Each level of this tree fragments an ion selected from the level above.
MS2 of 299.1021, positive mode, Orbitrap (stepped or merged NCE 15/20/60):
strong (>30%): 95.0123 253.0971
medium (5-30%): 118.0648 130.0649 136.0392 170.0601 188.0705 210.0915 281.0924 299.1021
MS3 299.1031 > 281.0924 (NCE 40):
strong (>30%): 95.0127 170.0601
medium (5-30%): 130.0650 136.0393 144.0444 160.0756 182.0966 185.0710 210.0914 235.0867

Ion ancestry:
C16H15N2O4+ -(H2O)-> C16H13N2O3+
Ionization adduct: [M+H]+. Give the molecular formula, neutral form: C16H14N2O4. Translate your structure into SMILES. O=C(NC(Cc1c[nH]c2ccccc12)C(=O)O)c1ccco1.
